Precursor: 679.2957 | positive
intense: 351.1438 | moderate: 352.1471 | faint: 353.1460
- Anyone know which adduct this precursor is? [2M+Na]+
- Write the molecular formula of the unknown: C17H20N4O3
- Major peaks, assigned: 351.1438 C17H20N4NaO3+
- Instrument: Bruker timsTOF Pro 2
- Collision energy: 20 eV
- Collision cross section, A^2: 236.7
